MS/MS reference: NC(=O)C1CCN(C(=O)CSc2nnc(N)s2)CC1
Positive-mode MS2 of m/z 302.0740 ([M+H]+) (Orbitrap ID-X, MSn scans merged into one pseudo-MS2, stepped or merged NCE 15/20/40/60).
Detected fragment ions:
strong (>30%): 43.0291 70.0399 84.0807 [C5H10N+] 98.0348 112.0756 [C6H10NO+] 129.1022 [C6H13N2O+] 173.9792 [C4H4N3OS2+]
medium (5-30%): 55.0290 55.0542 [C4H7+] 56.0494 [C3H6N+] 59.9902 [CH2NS+] 62.0184 82.0651 [C5H8N+] 134.9561 302.0746 [C10H16N5O2S2+]
